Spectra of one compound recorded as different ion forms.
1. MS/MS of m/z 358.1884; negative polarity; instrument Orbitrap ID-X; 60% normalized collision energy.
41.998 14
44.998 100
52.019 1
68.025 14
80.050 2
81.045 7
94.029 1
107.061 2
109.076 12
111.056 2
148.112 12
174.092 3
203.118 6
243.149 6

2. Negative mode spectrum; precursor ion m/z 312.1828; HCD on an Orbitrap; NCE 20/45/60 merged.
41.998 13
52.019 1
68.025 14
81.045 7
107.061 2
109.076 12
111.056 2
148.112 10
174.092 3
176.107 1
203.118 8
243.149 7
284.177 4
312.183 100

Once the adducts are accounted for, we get 313.1902 from 358.1884 as [M+HCOO]-; 313.1901 from 312.1828 as [M-H]-.
formula: C17H23N5O
fragments: from the [M-H]- precursor, 203.118 C12H15N2O-, 148.112 C10H14N-, 109.076 C6H9N2-, 68.025 C2H2N3-, 41.998 CNO-
smiles: CC(C)(C)c1ccc(NC(=O)N2CC(Cn3ccnn3)C2)cc1
